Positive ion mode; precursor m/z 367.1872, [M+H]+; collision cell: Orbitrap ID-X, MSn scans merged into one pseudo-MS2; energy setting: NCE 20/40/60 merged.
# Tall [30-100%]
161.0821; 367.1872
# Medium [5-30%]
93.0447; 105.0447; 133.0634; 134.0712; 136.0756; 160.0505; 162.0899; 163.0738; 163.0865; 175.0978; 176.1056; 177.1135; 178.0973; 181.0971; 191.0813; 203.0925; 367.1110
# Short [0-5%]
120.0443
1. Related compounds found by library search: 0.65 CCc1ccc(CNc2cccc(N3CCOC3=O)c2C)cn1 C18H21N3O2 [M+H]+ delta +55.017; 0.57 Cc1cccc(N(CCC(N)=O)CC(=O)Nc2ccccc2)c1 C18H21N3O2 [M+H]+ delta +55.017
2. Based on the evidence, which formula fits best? C19H22N6O2
3. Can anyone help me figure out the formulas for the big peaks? 176.1056 C9H12N4+, 175.0978 C9H11N4+, 163.0865 C9H11N2O+, 161.0821 C8H9N4+, 134.0712 C7H8N3+
4. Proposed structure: CN(C)c1nc2ccc(NC(=O)c3cncc(N4CCOCC4)c3)cc2[nH]1
5. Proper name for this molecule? N-[2-(dimethylamino)-1H-1,3-benzodiazol-5-yl]-5-(morpholin-4-yl)pyridine-3-carboxamide
